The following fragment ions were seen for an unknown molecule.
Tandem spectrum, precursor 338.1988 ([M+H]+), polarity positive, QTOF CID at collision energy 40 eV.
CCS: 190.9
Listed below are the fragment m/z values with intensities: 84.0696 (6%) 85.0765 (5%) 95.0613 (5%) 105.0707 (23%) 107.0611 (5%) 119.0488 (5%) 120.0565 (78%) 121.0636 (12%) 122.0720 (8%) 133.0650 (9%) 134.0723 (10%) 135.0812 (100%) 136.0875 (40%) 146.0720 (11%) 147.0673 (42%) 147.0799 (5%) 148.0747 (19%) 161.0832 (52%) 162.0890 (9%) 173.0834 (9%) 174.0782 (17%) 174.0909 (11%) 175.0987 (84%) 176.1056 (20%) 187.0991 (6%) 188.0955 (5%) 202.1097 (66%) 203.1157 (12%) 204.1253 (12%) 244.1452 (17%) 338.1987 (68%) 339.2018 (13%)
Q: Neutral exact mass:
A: 337.1903
Q: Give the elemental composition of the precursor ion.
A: C19H24N5O+
Q: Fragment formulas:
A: 175.0987 C9H11N4+; 135.0812 C9H11O+; 120.0565 C6H6N3+
Q: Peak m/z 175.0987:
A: C9H11N4+
Q: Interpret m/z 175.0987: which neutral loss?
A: C10H13NO
Q: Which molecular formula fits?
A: C19H23N5O
Q: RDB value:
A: 11
Q: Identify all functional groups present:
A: methoxy; tertiary amine; aniline nitrogen; benzene ring; piperazine; imidazole
Q: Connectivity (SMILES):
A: COc1cccc(C(C)N2CCN(c3ccc4nccn4n3)CC2)c1
Q: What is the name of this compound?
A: 1-{imidazo[1,2-b]pyridazin-6-yl}-4-[1-(3-methoxyphenyl)ethyl]piperazine
